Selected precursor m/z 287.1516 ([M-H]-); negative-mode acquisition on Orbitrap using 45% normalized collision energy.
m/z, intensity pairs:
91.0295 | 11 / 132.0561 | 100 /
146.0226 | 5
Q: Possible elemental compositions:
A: C15H20N4O2 (+0.9 ppm), C8H20N10S (-1.5 ppm), C12H24ClF3N2 (+3.0 ppm), C10H21ClN8 (+3.8 ppm); 9 CHNOPSFCl formulas within 5 ppm
Q: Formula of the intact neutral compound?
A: C15H20N4O2
Q: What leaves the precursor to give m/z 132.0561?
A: C8H13NO2
Q: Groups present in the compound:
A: amide, pyridine
Q: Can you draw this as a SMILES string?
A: Cc1nnc2ccc(C(=O)NC3CCOC(C)(C)C3)cn12
